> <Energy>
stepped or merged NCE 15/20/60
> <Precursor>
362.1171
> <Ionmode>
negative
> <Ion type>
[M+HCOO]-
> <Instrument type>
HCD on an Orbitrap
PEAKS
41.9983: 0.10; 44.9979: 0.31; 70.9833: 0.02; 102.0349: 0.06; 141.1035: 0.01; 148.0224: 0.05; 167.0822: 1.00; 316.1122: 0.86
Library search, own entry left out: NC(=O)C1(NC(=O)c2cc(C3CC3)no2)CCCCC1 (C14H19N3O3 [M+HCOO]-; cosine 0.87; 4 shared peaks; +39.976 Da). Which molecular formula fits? C16H19N3O2S. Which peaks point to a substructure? 41.9983 = cyanate. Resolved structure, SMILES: NC(=O)C1CCCCC1NC(=O)Cc1nsc2ccccc12.
